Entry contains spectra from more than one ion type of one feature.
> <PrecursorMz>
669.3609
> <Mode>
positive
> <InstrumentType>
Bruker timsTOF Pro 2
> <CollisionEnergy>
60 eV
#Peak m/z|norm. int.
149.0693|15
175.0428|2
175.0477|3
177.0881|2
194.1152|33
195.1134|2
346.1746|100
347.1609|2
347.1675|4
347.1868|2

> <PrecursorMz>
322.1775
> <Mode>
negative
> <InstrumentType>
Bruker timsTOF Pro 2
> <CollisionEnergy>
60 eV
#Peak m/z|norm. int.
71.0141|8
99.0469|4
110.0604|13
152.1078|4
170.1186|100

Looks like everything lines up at 323.1858 from 669.3609 as [2M+Na]+; 323.1848 from 322.1775 as [M-H]- neutral.
{"formula": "C16H25N3O4", "fragments": "from the [2M+Na]+ precursor, 346.1746 C16H25N3NaO4+, 194.1152 C9H17NNaO2+, 149.0693 C6H10N2NaO+", "smiles": "CC(C)c1cc(NC(=O)NC(C)C2CC(C(=O)O)C2(C)C)no1"}
